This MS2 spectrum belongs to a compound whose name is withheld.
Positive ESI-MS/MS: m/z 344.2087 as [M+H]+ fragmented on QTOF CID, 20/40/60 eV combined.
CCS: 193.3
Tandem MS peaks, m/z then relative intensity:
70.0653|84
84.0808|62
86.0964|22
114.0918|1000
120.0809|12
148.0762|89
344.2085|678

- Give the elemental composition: C18H25N5O2
- Which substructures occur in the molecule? amide, tertiary amine, aniline nitrogen, benzene ring, morpholine, pyrazole
- Putative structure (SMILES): c1c(NC(=O)c2ccc(N(C)C)cc2)cnn1CCN1CCOCC1
- Give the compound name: 4-(dimethylamino)-N-{1-[2-(morpholin-4-yl)ethyl]-1H-pyrazol-4-yl}benzamide
